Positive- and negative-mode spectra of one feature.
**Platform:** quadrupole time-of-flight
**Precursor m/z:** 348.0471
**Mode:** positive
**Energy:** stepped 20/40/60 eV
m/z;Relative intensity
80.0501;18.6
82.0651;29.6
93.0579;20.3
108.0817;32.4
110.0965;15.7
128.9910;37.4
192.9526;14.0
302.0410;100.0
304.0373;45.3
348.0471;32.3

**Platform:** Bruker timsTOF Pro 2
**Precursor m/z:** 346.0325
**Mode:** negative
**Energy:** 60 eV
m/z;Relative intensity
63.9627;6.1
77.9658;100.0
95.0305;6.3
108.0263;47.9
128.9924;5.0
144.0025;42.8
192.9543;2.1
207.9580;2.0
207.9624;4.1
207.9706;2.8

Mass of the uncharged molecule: 347.0398 from 348.0471 as [M+H]+; 347.0398 from 346.0325 as [M-H]-.
formula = C14H15ClFNO4S
fragments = from the [M-H]- precursor, 128.9924 C6H3ClF-; 95.0305 C6H4F-; 77.9658 NO2S-; 63.9627 O2S-
smiles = O=C(O)C1CC12CCN(S(=O)(=O)c1cc(F)ccc1Cl)CC2
